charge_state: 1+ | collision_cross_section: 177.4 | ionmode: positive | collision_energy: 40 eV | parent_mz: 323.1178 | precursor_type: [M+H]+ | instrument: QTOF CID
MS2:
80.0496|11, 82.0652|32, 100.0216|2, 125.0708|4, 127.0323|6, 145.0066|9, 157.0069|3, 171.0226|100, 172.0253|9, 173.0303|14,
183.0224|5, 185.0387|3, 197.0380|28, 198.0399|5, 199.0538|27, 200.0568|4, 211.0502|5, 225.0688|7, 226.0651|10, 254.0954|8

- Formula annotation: C14H18N4O3S
- Resolved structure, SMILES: CCOC(=O)c1cnc(N2CCN(Cc3ccon3)CC2)s1
